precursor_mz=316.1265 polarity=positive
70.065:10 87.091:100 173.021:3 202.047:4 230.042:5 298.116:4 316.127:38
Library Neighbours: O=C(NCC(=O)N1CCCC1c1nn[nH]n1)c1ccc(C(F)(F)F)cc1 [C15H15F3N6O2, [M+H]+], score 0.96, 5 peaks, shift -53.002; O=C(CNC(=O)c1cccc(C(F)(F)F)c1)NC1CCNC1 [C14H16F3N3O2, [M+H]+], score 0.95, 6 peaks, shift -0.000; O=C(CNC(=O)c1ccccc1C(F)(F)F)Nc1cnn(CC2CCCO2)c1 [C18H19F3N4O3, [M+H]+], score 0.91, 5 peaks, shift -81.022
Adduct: [M+H]+
Neutral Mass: 315.1195
Formula: C14H16F3N3O2
Smiles: NC1CCN(C(=O)CNC(=O)c2cccc(C(F)(F)F)c2)C1
Instrument: Orbitrap ID-X
Collision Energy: 20% (normalized)
